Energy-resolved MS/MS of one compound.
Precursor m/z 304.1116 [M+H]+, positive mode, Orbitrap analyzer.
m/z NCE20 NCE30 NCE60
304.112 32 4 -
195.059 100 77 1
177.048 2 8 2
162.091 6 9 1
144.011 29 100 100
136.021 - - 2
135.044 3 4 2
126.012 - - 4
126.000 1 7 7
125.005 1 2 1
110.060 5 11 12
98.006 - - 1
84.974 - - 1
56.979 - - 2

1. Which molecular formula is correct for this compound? C15H17N3O2S
2. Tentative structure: Cc1ccc(OC2CCN(C(=O)c3csc(C)n3)C2)nc1
